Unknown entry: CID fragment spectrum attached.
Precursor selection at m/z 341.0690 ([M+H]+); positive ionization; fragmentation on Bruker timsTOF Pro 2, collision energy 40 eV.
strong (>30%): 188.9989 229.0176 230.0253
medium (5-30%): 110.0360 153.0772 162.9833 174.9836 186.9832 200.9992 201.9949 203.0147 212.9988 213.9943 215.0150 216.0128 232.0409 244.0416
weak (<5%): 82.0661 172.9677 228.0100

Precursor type [M+H]+; M(neutral) = 341.0690 - 1.0073 = 340.0617 Da.
Elemental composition C13H14Cl2N6O (+3.3 ppm, RDBE 9), picked from 113 formulas within 10 ppm.
Interpretation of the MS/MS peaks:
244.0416 C10H12Cl2N3+, loss of C3H3N3O
230.0253 C9H10Cl2N3+, loss of C4H5N3O
215.0150 C9H9Cl2N2+, loss of C4H6N4O
188.9989 C7H7Cl2N2+, loss of C6H8N4O
186.9832 C7H5Cl2N2+, loss of C6H10N4O
Substructures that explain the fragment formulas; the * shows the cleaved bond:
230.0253 *N1CCN(c2ncc(Cl)cc2Cl)CC1
215.0150 *CCN(CC*)c1ncc(Cl)cc1Cl
ID: O=C(Cn1cncn1)N1CCN(c2ncc(Cl)cc2Cl)CC1  FORMULA: C13H14Cl2N6O
